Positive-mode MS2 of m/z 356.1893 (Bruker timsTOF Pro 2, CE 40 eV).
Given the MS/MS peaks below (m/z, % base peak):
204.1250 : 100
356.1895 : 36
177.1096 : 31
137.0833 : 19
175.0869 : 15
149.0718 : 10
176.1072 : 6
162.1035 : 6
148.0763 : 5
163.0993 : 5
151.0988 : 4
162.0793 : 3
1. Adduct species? [M+H]+
2. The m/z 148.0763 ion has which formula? C9H10NO+
3. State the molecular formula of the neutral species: C19H22FN5O
4. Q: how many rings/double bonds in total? 11
5. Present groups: aniline nitrogen; benzene ring; morpholine; pyrimidine; aryl fluoride
6. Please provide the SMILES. CCCc1cc(N2CCOC(c3ccc(F)c(C)c3)C2)n2ncnc2n1
